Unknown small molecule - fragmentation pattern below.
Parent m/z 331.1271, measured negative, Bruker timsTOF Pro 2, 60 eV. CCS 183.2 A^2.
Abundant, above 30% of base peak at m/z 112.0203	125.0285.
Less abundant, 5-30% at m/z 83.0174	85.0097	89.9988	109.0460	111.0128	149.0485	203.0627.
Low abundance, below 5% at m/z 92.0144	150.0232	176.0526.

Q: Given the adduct [M-H]-, what is the neutral mass? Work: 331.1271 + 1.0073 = 332.1344 Da.
Elemental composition C18H18F2N2O2 (+2.2 ppm, RDBE 10), picked from 62 formulas within 10 ppm.
MS2 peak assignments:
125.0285 C6H4FNO-, loss of C12H13FNO
112.0203 C5H3FNO-, loss of C13H14FNO
111.0128 C5H2FNO-, loss of C13H15FNO
109.0460 C7H6F-, loss of C11H11FN2O2
83.0174 C4H2FN-, loss of C14H15FNO2
Bond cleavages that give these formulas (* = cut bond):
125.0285 *C(=O)c1cc(F)cnc1*
112.0203 *c1cc(F)cnc1O
111.0128 *c1cc(F)cnc1O
109.0460 *Cc1cccc(F)c1
Result: 5-fluoro-3-{4-[(3-fluorophenyl)methyl]piperidine-1-carbonyl}pyridin-2-ol | C18H18F2N2O2 | Fc1cnc(O)c(C(=O)N2CCC(Cc3cccc(F)c3)CC2)c1
